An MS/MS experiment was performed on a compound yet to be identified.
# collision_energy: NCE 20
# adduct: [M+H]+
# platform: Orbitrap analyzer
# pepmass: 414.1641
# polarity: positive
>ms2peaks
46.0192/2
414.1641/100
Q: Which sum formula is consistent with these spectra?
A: C22H24FN3O2S
Q: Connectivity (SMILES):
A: CCN1CCN(c2c(S(=O)(=O)c3ccc(C)cc3)cnc3ccc(F)cc23)CC1
